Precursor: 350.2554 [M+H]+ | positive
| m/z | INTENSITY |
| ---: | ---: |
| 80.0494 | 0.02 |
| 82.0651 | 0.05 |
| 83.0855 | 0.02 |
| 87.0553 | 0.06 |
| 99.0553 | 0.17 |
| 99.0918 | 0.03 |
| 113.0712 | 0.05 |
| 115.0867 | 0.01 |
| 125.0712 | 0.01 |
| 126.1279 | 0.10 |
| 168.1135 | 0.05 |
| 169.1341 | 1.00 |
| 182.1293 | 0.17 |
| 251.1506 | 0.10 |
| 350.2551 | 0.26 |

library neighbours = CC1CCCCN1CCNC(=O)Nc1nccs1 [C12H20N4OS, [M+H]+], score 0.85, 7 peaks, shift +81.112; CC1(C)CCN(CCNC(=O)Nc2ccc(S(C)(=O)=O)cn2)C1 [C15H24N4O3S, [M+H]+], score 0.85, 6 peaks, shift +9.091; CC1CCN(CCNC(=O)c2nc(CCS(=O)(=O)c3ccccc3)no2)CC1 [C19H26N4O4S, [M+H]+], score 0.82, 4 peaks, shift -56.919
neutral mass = 349.2478
candidate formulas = C18H31N5O2 (+1.0 ppm), C15H35N5O2S (-8.7 ppm), C13H29F2N9 (-9.4 ppm); 11 CHNOPSFCl formulas within 10 ppm
formula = C18H31N5O2
smiles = Cc1cc(CN2CCN(C(=O)NCCN3CCCC(C)C3)CC2)no1
instrument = Bruker timsTOF Pro 2
collision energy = stepped 20/40/60 eV
ccs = 187.2
